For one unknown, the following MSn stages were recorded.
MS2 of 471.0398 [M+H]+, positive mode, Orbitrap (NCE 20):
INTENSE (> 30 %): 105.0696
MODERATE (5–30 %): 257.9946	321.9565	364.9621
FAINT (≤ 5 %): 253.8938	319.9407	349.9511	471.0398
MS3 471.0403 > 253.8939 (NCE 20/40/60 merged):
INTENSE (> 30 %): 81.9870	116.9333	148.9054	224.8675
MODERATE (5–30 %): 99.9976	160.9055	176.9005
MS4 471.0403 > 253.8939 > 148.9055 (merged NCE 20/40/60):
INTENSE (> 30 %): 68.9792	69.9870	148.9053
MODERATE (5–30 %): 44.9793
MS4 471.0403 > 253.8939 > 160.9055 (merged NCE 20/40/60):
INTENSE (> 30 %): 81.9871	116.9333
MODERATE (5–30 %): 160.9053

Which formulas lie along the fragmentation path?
C19H24BrN2O3S2+ -(C14H19NO)-> C5H5BrNO2S2+ -(CH3NO2S)-> C4H2BrS+
1. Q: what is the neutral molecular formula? C19H23BrN2O3S2
2. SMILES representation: Cc1ccccc1CNC(=O)C1(C)CCN(S(=O)(=O)c2ccc(Br)s2)CC1
3. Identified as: 1-[(5-BROMOTHIOPHEN-2-YL)SULFONYL]-4-METHYL-N-[(2-METHYLPHENYL)METHYL]PIPERIDINE-4-CARBOXAMIDE
